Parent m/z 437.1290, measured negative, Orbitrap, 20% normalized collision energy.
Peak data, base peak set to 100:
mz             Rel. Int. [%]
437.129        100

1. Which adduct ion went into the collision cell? [M-H]-
2. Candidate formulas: C16H21F3N4O7 (+0.1 ppm), C22H22N4O4S (+0.2 ppm), C11H27FN6O7S2 (-0.9 ppm), C12H28FN4O8PS (+3.0 ppm), C20H24F5O3P (-4.7 ppm); 125 CHNOPSFCl formulas within 5 ppm
3. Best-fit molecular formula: C22H22N4O4S
